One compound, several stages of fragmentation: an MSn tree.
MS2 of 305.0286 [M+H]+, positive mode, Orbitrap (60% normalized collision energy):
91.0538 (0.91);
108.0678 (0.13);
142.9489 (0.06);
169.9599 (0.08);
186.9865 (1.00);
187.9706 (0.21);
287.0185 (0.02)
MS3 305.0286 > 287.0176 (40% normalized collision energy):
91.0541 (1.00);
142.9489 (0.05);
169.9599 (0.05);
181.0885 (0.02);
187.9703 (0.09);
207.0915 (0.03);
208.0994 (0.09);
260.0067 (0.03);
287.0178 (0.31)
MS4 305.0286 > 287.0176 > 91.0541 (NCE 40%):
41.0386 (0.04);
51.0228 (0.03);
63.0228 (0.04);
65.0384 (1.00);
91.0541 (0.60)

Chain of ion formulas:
C14H14BrN2O+ -(H2O)-> C14H12BrN2+ -(C7H5BrN2)-> C7H7+
Formula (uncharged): C14H13BrN2O. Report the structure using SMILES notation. Cc1nc(NC(=O)Cc2ccccc2)ccc1Br.
